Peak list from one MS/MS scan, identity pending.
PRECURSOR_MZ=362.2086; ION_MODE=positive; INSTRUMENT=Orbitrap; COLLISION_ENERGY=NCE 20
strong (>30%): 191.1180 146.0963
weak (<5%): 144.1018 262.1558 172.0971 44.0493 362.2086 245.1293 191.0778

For [M+H]+ the neutral molecule weighs 362.2086 - 1.0073 = 361.2013.
Searched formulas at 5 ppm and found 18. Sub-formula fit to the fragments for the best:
C12H27N9O2S +1.3 ppm, 100%
C19H27N3O4 +3.2 ppm, 100%
C17H29F2N3OS +3.8 ppm, 97%
Parsimony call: C19H27N3O4 (+3.2 ppm, RDBE 8) beats C12H27N9O2S, which covers the fragments equally but needs more heteroatom kinds.
Annotated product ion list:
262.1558 C14H20N3O2+, loss of C5H8O2
191.1180 C11H15N2O+, loss of C8H13NO3
146.0963 C10H12N+, loss of C9H16N2O4
144.1018 C7H14NO2+, loss of C12H14N2O2
Q: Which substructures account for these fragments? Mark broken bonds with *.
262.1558 *NC(C)C(=O)NC1C(=O)N(C)CCc2ccccc21
191.1180 *NC1C(=O)N(C)CCc2ccccc21
144.1018 *C(C)NC(=O)C(O)C(C)C
The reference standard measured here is Semagacestat, C19H27N3O4, CC(NC(=O)C(O)C(C)C)C(=O)NC1C(=O)N(C)CCc2ccccc21.
Some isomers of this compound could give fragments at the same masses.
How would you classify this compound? Amino acids, peptides, and analogues
